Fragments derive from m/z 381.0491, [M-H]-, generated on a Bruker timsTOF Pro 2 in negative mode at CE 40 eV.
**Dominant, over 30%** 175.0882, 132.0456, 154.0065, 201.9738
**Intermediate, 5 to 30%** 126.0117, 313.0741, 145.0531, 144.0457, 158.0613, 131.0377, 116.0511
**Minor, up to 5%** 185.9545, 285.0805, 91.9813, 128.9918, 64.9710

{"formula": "C17H16ClFN2O3S", "groups": "lactam; sulfonamide; benzene ring; aryl fluoride; aryl chloride", "smiles": "O=C1Cc2ccccc2N1CCNS(=O)(=O)Cc1cc(Cl)ccc1F", "name": "1-(5-chloro-2-fluorophenyl)-N-[2-(2-oxo-2,3-dihydro-1H-indol-1-yl)ethyl]methanesulfonamide"}
